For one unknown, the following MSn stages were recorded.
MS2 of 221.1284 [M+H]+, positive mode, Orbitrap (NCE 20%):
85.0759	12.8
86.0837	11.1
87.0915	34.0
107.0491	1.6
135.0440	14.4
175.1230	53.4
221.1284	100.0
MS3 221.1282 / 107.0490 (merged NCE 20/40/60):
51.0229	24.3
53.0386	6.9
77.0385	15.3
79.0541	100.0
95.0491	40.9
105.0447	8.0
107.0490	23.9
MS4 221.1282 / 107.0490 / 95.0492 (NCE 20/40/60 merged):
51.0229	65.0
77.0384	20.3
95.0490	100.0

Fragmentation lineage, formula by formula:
C12H17N2O2+, minus C5H10N2O gives C7H7O+, minus C gives C6H7O+
1. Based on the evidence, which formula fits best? C12H16N2O2
2. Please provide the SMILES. O=C(O)C(c1ccccc1)N1CCNCC1
